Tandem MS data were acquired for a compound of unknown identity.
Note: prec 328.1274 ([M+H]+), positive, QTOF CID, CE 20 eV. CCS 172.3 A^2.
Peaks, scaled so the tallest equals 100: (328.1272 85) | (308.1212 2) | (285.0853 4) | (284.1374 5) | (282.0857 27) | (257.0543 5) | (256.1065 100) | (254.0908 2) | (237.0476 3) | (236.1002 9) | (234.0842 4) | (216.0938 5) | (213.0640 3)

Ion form [M+H]+; neutral M computed as 328.1274 - 1.0073 = 327.1201.
Only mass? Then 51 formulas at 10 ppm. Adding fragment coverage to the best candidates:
C16H20F2NO2P +0.5 ppm, 100%
C10H22FN5O2S2 +0.7 ppm, 100%
C15H16F3N3O2 +2.0 ppm, 100%
C9H18FN5O7 +3.4 ppm, 100%
C12H23ClFN3O2S +5.4 ppm, 100%
Fragment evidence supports C15H16F3N3O2 and C9H18FN5O7 equally; accepted formula C15H16F3N3O2 at +2.0 ppm with RDBE 8.
Explained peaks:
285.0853 C13H12F3N2O2+, loss of C2H5N
284.1374 C14H17F3N3+, loss of carbon dioxide (CO2)
282.0857 C13H11F3N3O+, loss of ethanol (C2H6O)
256.1065 C12H13F3N3+, loss of C3H4O2
234.0842 C12H10F2N3+, loss of C3H7FO2
213.0640 C10H8F3N2+, loss of C5H9NO2
The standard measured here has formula C15H16F3N3O2 and structure CCOC(=O)N1CCN(c2ccc(C(F)(F)F)c(C#N)c2)CC1.
